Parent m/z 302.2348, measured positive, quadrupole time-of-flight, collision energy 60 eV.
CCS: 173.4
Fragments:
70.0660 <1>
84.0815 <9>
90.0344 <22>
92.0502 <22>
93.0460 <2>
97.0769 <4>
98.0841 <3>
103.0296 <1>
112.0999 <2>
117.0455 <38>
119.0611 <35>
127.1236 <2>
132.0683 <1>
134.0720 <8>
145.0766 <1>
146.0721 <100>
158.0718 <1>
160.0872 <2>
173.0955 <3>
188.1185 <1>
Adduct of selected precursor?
[M+H]+
Mass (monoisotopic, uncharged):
301.2266
Precursor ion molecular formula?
C17H28N5+
Which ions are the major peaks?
146.0721 C8H8N3+; 134.0720 C7H8N3+; 119.0611 C7H7N2+; 117.0455 C7H5N2+; 97.0769 C5H9N2+; 92.0502 C6H6N+; 90.0344 C6H4N+; 84.0815 C5H10N+
Which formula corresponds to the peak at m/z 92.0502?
C6H6N+
Seeing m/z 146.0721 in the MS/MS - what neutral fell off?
C9H20N2
Q: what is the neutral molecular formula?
C17H27N5
Structure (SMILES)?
CCN1CCN(CC(C)CNc2nc(C)ccc2C#N)CC1
